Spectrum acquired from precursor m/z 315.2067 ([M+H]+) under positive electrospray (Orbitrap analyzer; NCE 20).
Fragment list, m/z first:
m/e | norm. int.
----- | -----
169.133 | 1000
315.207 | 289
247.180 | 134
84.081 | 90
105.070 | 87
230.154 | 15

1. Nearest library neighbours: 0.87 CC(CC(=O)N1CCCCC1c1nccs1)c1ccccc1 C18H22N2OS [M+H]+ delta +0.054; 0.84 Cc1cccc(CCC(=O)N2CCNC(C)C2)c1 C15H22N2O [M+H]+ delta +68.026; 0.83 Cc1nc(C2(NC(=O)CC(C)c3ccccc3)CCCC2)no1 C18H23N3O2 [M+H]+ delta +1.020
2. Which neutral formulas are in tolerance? C19H26N2O2 (0.0 ppm), C11H28ClFN6O (-0.9 ppm), C14H29F3N2S (-3.0 ppm); 11 CHNOPSFCl formulas within 5 ppm
3. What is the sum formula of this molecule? C19H26N2O2
4. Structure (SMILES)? CC(CC(=O)N1CCC(NC(=O)C2CC2)CC1)c1ccccc1
